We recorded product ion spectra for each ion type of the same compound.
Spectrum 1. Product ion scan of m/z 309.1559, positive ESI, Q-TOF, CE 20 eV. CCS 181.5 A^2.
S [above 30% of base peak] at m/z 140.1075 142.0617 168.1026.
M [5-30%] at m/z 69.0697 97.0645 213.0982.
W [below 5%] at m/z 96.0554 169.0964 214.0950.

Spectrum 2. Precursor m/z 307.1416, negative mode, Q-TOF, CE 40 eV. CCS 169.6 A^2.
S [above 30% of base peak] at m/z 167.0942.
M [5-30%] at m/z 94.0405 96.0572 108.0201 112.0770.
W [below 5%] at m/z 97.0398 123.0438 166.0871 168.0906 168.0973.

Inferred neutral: 308.1486 from 309.1559 as [M+H]+, 308.1489 from 307.1416 as [M-H]-
formula	C14H20N4O4
fragments	from the [M-H]- precursor, 167.0942 C7H11N4O-; 112.0770 C6H10NO-; 108.0201 C4H2N3O-; 96.0572 C4H6N3-; 94.0405 C4H4N3-
smiles	CC(NC(=O)C1CCCC1)C(=O)Nc1cnn(CC(=O)O)c1
